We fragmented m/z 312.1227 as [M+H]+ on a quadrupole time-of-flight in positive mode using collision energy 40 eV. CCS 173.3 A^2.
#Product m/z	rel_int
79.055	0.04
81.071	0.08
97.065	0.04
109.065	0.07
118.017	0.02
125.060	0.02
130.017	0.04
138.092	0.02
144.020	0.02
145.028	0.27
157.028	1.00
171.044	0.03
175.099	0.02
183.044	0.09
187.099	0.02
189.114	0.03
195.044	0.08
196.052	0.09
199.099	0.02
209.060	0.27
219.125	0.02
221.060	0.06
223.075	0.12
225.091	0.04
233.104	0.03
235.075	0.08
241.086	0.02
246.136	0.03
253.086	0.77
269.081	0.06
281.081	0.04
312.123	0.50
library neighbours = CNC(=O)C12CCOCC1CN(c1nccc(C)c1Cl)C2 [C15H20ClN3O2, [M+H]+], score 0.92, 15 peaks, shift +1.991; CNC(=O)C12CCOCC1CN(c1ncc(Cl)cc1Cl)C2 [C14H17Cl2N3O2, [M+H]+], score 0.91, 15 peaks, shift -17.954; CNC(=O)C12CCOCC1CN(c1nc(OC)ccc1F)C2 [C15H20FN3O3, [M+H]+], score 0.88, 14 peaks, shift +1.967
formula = C13H18ClN5O2
groups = amide; pyrrolidine; pyrimidine; aryl chloride
smiles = CNC(=O)C12CCOCC1CN(c1ncnc(N)c1Cl)C2
